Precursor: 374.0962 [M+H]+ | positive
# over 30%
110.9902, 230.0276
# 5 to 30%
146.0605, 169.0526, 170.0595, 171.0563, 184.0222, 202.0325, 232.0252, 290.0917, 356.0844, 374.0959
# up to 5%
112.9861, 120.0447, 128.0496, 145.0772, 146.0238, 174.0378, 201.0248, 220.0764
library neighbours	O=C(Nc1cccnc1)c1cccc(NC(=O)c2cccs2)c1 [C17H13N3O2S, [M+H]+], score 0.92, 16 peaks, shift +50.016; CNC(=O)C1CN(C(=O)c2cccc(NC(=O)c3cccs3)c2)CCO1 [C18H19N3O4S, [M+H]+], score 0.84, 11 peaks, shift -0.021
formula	C21H15N3O2S
fragments	356.0844 C21H14N3OS+; 230.0276 C12H8NO2S+; 202.0325 C11H8NOS+; 184.0222 C11H6NS+; 110.9902 C5H3OS+
name	N-{3-[(quinolin-3-yl)carbamoyl]phenyl}thiophene-2-carboxamide
smiles	c1ccc2ncc(NC(=O)c3cccc(NC(=O)c4cccs4)c3)cc2c1
instrument	Bruker timsTOF Pro 2
collision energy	40 eV
ccs	197.6
